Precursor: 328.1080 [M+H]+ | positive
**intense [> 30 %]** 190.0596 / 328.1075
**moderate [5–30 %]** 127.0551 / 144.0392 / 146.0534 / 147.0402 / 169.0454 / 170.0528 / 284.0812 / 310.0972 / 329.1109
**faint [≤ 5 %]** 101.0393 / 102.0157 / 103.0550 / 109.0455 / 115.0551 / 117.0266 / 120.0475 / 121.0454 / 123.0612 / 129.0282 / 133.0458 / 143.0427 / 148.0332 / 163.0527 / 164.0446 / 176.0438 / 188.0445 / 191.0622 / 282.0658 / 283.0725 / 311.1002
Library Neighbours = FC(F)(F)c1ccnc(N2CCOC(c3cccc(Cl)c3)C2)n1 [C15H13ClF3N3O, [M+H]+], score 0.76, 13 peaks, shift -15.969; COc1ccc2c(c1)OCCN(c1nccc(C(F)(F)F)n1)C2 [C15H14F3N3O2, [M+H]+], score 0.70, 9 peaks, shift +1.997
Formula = C15H13F4N3O
Fragments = 310.0972 C15H12F4N3+, 284.0812 C13H10F4N3+, 282.0658 C13H8F4N3+, 170.0528 C7H6F2N3+, 127.0551 C7H8FO+
Neutral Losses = H2O (water) to 310.0972
Smiles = Fc1ccc(C2CN(c3nccc(C(F)(F)F)n3)CCO2)cc1
Instrument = Bruker timsTOF Pro 2
Collision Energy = 20/40/60 eV combined
